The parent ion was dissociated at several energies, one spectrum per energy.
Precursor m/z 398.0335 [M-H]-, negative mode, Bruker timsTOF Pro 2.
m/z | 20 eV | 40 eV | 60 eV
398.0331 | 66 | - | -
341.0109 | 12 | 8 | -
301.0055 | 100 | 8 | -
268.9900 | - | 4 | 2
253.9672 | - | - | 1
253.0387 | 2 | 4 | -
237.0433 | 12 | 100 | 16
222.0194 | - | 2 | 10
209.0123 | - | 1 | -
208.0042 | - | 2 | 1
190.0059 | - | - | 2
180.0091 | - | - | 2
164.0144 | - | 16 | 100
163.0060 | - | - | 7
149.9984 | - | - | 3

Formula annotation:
C14H14ClN5O5S
What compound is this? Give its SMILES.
CCOC(=O)c1c(Cl)c2ncc(S(=O)(=O)Nc3noc(C)n3)cc2n1C
Molecule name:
ethyl 3-chloro-1-methyl-6-[(5-methyl-1,2,4-oxadiazol-3-yl)sulfamoyl]-1H-pyrrolo[3,2-b]pyridine-2-carboxylate
